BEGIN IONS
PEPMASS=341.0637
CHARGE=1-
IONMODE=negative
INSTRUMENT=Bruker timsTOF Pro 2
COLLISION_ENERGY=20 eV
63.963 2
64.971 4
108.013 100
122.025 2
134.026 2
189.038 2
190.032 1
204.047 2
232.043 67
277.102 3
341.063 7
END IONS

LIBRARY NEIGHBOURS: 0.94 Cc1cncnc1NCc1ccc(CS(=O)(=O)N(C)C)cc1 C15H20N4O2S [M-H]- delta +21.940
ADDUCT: [M-H]-
NEUTRAL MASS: 342.0708
CANDIDATE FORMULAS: C14H18N2O4S2 (+0.5 ppm), C12H18ClF2N2O3P (-0.5 ppm), C13H18Cl2F2N2O2 (-1.1 ppm), C7H15F5N6S2 (-2.9 ppm); 109 CHNOPSFCl formulas within 10 ppm
FORMULA: C14H18N2O4S2
SMILES: Cc1ccc(CNC(=O)c2cc(S(=O)(=O)N(C)C)oc2C)s1
